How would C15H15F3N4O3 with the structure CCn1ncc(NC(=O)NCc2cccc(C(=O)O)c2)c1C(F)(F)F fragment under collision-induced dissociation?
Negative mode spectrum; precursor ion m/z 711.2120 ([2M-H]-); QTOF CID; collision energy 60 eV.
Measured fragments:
peak  m/z  Height  Ion
1  91.029  0.07  C5H3N2-
2  108.020  0.11
3  111.036  0.13
4  131.043  0.04  C5H5F2N2-
5  132.045  0.70  C8H6NO-
6  136.051  0.10  C6H6N3O-
7  138.047  0.06  C6H5FN3-
8  150.056  0.04  C8H8NO2-
9  158.054  0.03  C6H6F2N3-
10  176.036  1.00  C9H6NO3-
11  178.060  0.63  C6H7F3N3-
12  181.053  0.04  C7H6FN4O-
Ion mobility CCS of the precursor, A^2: 257.4
